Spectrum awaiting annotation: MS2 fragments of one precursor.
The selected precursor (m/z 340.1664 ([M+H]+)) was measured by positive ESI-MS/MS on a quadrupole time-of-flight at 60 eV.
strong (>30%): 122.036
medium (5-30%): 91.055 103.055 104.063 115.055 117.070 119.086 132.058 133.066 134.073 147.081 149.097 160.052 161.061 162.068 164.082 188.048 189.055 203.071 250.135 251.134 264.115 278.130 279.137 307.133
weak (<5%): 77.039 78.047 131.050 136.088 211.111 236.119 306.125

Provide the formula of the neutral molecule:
C19H21N3O3
Tentative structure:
COc1cc(C)cc2c(C)c(C(=O)Nc3cc4n(n3)CCCC4)oc12
